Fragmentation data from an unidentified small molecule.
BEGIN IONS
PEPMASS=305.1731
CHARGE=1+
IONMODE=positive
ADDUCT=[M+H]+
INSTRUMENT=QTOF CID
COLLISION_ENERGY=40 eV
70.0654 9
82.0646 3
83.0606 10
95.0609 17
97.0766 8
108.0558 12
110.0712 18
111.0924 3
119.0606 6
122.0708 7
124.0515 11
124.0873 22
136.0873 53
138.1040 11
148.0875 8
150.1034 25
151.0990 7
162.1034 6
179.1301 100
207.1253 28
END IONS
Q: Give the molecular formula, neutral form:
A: C14H20N6O2
Q: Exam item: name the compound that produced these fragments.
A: 4-[1-(3-ethyl-1,2,4-oxadiazol-5-yl)ethyl]-1-(1-methyl-1H-pyrazol-4-yl)piperazin-2-one
Q: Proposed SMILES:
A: CCc1noc(C(C)N2CCN(c3cnn(C)c3)C(=O)C2)n1
